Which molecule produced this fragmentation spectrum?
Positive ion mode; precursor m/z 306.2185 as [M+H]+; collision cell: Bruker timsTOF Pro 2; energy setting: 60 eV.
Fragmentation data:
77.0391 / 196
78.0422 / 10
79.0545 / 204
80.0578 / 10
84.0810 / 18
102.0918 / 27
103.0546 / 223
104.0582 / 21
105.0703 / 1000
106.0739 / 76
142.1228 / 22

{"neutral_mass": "305.2103", "fragments": "105.0703 C8H9+, 103.0546 C8H7+, 79.0545 C6H7+", "formula": "C17H27N3O2", "smiles": "C1COCC(C)N1C(C)CNC(=O)NCCc1ccccc1"}
